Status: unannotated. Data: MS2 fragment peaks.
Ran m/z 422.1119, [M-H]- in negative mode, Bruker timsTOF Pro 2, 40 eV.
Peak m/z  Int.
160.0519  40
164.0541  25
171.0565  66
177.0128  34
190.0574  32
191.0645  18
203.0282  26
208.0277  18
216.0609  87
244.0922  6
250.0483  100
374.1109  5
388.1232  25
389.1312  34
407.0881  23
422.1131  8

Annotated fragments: 250.0483 C11H12N3S2-, 216.0609 C11H10N3S-, 171.0565 C10H7N2O-. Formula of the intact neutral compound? C21H21N5OS2. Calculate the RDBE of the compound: 14. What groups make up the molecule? thioether, benzene ring, thiophene, pyrimidine. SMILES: CC1CCc2c(sc3nc(SC(C)c4nc5ccccc5c(=O)[nH]4)nc(N)c23)C1.
